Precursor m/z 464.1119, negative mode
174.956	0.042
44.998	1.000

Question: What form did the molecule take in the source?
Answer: [M+HCOO]-
Question: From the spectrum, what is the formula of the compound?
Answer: C20H22FN3O2S2
Question: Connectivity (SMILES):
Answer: CCN(CC)c1nc2sc(C(=O)N3CCC(O)(c4ccc(F)cc4)C3)cc2s1
Question: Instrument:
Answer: Orbitrap ID-X
Question: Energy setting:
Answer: NCE 15/20/60 merged
